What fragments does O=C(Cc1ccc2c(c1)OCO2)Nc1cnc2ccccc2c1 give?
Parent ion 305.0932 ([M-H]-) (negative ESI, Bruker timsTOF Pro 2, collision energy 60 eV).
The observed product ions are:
143.062 61 C9H7N2-
133.031 21 C8H5O2-
116.050 70 C8H6N-
107.051 100 C7H7O-
106.043 28 C7H6O-
93.034 20 C6H5O-
89.040 5 C7H5-
77.041 15 C6H5-
CCS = 188.7
